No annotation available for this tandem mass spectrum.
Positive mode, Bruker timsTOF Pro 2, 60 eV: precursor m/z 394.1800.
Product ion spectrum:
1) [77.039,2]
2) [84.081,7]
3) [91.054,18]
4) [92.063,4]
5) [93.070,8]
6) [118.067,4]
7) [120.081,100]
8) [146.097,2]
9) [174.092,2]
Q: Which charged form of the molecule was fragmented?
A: [M+H]+
Q: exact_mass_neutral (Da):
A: 393.1722
Q: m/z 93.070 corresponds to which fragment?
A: C7H9+
Q: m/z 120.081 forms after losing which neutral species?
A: C11H18N2O4S
Q: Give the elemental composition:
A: C19H27N3O4S
Q: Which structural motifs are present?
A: amide; lactam; sulfonamide; benzene ring; piperidine
Q: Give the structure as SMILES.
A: CCS(=O)(=O)N1CCC(NC(=O)C2CC(=O)N(c3ccc(C)cc3)C2)CC1
